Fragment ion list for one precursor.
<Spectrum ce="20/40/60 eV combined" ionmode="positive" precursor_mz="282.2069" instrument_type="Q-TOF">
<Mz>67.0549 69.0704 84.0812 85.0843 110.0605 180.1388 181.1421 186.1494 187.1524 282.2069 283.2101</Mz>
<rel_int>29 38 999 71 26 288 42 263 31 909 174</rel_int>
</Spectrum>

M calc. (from [M+H]+): 282.2069 - 1.0073 = 281.1996 Da
Against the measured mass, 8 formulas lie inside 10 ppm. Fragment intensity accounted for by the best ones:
C16H27NO3 +1.9 ppm, 82%
C14H29F2NS +2.7 ppm, 57%
C10H28N5O2P +5.6 ppm, 81%
C14H24FN5 -6.9 ppm, 53%
C9H24FN7O2 +7.4 ppm, 68%
Preferred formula C16H27NO3 -- +1.9 ppm, RDBE 4, strongest fragment support.
Observed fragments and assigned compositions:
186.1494 C10H20NO2+, loss of C6H8O
180.1388 C11H18NO+, loss of C5H10O2
84.0812 C5H10N+, loss of C11H18O3; tetrahydropyridinium (piperidine type)
69.0704 C5H9+, loss of C11H19NO3
The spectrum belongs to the C16H27NO3 compound O=C(CC1CCC1)N1CCC(OCC2CCOC2)CC1.
